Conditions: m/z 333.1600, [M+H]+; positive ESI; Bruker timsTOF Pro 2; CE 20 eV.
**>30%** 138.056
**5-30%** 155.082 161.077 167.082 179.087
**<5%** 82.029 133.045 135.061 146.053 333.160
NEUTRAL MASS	332.1536
PRECURSOR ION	C18H22FN2O3+
FRAGMENTS	179.087 C11H12FO+, 161.077 C11H10F+, 138.056 C7H8NO2+
FORMULA	C18H21FN2O3
RDBE	9
GROUPS	amide; benzene ring; aryl fluoride
NAME	5-ethyl-N-{[(2R,3S)-2-(4-fluorophenyl)oxolan-3-yl]methyl}-3-methyl-1,2-oxazole-4-carboxamide
SMILES	CCc1onc(C)c1C(=O)NCC1CCOC1c1ccc(F)cc1
